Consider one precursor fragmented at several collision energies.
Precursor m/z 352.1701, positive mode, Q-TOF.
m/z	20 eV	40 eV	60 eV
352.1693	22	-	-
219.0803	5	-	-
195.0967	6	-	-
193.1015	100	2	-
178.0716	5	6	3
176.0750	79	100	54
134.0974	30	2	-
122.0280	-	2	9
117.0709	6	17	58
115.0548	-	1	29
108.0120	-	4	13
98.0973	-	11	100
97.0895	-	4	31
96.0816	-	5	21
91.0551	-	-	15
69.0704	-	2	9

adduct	[M+H]+
fragments	176.0750 C7H14NO2S+, 134.0974 C9H12N+, 117.0709 C9H9+, 115.0548 C9H7+, 108.0120 C2H6NO2S+, 98.0973 C6H12N+, 97.0895 C6H11N+, 96.0816 C6H10N+
formula	C17H25N3O3S
smiles	CS(=O)(=O)N1CCC(CNC(=O)NC2Cc3ccccc3C2)CC1
name	3-(2,3-dihydro-1H-inden-2-yl)-1-[(1-methanesulfonylpiperidin-4-yl)methyl]urea
